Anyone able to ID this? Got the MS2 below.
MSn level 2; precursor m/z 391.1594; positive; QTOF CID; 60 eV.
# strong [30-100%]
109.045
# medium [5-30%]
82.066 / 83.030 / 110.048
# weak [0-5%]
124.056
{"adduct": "[M+H]+", "formula": "C21H24ClFN2O2", "smiles": "c1(CN2CCC(NC(=O)C(C)Oc3ccccc3Cl)CC2)ccccc1F"}
